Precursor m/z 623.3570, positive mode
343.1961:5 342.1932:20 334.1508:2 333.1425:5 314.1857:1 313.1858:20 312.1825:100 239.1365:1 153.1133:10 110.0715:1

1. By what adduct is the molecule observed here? [2M+H]+
2. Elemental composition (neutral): C17H21N5O
3. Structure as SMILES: c1ccccc1C(=C)CNC(=O)N(C)Cc1nnc2n1CCC2
4. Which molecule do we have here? 3-methyl-1-(2-phenylprop-2-en-1-yl)-3-({5H,6H,7H-pyrrolo[2,1-c][1,2,4]triazol-3-yl}methyl)urea
5. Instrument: Bruker timsTOF Pro 2
6. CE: 20 eV
7. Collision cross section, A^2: 245.3
